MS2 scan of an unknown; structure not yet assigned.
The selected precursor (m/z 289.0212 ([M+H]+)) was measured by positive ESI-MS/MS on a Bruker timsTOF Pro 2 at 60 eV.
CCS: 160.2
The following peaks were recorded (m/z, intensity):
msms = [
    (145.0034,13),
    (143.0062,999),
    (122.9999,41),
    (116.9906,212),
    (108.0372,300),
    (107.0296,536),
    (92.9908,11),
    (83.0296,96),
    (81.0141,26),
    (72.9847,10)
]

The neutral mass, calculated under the [M+H]+ assumption, is 289.0212 - 1.0073 = 288.0139 Da.
61 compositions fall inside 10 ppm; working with C11H10ClFN2O2S (+1.3 ppm; RDBE 7).
Main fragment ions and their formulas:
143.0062 C7H5ClF+, loss of C4H6N2O2S
122.9999 C7H4Cl+, loss of C4H7FN2O2S
108.0372 C7H5F+, loss of C4H6ClN2O2S
107.0296 C7H4F+, loss of C4H7ClN2O2S
Match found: C11H10ClFN2O2S / CS(=O)(=O)c1nccn1Cc1ccc(F)c(Cl)c1
